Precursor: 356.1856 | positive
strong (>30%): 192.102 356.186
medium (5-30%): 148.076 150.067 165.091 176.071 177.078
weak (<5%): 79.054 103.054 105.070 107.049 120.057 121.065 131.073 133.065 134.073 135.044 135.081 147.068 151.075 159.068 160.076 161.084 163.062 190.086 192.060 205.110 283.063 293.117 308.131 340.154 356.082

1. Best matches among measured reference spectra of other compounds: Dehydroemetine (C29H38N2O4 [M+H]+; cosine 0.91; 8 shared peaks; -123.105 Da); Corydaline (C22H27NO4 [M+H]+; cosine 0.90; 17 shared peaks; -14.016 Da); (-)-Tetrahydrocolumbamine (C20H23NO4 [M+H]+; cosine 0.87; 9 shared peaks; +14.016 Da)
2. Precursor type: [M+H]+
3. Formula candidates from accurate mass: C21H25NO4 (-0.1 ppm), C11H23F2N7O4 (+1.0 ppm), C14H22F5N5 (-3.4 ppm); 22 CHNOPSFCl formulas within 5 ppm
4. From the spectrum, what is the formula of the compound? C21H25NO4
5. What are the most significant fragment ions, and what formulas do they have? 192.102 C11H14NO2+, 177.078 C10H11NO2+, 176.071 C10H10NO2+, 165.091 C10H13O2+, 159.068 C10H9NO+, 150.067 C9H10O2+, 148.076 C9H10NO+, 131.073 C9H9N+
6. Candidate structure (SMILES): c1c2c(cc(OC)c1OC)C1Cc3ccc(OC)c(OC)c3CN1CC2
7. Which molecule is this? Rotundine
8. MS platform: Orbitrap ID-X
9. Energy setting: NCE 20/45/60 merged
